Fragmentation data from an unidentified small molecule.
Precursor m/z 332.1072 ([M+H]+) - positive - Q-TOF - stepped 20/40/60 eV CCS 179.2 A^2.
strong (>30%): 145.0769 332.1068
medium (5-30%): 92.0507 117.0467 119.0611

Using [M+H]+, the arithmetic 332.1072 - 1.0073 gives 331.0999 Da for M.
Of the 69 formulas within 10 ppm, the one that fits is C16H17N3O3S (+2.6 ppm, RDBE 10).
Reading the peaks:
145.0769 C9H9N2+, loss of C7H9NO3S
119.0611 C7H7N2+, loss of C9H11NO3S
Confirmed: COc1ccc(S(=O)(=O)NCc2cn3c(C)cccc3n2)cc1 (C16H17N3O3S).
